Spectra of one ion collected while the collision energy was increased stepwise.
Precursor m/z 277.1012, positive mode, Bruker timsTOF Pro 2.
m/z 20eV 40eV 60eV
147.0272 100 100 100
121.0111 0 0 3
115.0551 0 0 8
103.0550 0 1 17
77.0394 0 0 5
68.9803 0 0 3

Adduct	[M+H]+
Fragments	147.0272 C9H7S+
Formula	C14H16N2O2S
Smiles	NC(=O)C1COCCN1Cc1csc2ccccc12
